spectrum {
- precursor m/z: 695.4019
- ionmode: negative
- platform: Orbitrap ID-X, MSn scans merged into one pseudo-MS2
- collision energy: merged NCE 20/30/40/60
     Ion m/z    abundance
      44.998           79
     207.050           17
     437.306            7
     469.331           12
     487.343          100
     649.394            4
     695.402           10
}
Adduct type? [M+HCOO]-. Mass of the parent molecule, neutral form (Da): 650.4030. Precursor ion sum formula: C37H59O12-. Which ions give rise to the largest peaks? 649.394 C36H57O10-; 487.343 C30H47O5-; 469.331 C30H45O4-; 437.306 C29H41O3-; 207.050 C7H11O7-; 44.998 CHO2-. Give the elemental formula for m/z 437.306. C29H41O3-. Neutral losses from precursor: CH2O2 (formic acid from the adduct) to 649.394. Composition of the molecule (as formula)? C36H58O10. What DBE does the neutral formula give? 8. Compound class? Terpene glycosides. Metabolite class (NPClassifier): Terpenoids / Triterpenoids / Ursane and Taraxastane triterpenoids. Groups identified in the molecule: ester; alcohol; glycoside. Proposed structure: CC1CCC2(C(=O)OC3OC(CO)C(O)C(O)C3O)CCC3(C)C(=CCC4C5(C)CCC(O)C(C)(CO)C5CCC43C)C2C1(C)O. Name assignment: Pedunculoside.
